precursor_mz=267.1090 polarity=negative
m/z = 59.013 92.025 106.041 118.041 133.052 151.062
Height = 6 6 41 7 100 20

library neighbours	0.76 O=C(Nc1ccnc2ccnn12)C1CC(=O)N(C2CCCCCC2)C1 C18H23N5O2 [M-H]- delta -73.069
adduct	[M-H]-
candidate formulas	C11H24O3S2 (-1.5 ppm), C10H20O8 (+1.7 ppm), C12H17FN4S (+1.8 ppm), C11H16N4O4 (-3.3 ppm), C11H19ClF2N2O (+3.3 ppm); 8 CHNOPSFCl formulas within 5 ppm
formula	C11H16N4O4
fragments	151.062 C6H7N4O-; 133.052 C6H5N4-; 106.041 C5H4N3-
class	Organoheterocyclic compounds / Imidazodiazepines
smiles	OCC1OC(n2cnc3c2NC=NCC3O)CC1O
name	pentostatin
instrument	Orbitrap ID-X
collision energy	60% (normalized)
